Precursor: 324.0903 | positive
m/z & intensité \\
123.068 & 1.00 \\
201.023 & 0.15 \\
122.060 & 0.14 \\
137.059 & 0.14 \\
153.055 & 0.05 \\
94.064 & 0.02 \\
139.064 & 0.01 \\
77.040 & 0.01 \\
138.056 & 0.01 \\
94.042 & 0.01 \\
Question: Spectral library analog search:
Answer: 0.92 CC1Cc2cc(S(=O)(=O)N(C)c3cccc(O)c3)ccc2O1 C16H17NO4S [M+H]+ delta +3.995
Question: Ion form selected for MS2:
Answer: [M+H]+
Question: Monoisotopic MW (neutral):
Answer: 323.0827
Question: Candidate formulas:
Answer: C15H17NO5S (+0.9 ppm), C14H15FN3O3P (-1.5 ppm), C8H15ClFN9S (-4.2 ppm), C11H11ClFN9 (+6.3 ppm), C10H21Cl2F2N3S (+9.0 ppm); 66 CHNOPSFCl formulas within 10 ppm
Question: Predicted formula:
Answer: C15H17NO5S
Question: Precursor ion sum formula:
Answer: C15H18NO5S+
Question: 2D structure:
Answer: COc1ccc(S(=O)(=O)Nc2ccc(C)c(O)c2)cc1OC
Question: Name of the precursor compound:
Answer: N-(3-hydroxy-4-methylphenyl)-3,4-dimethoxybenzene-1-sulfonamide
Question: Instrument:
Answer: Bruker timsTOF Pro 2
Question: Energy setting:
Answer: 20 eV
Question: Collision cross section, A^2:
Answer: 197.0
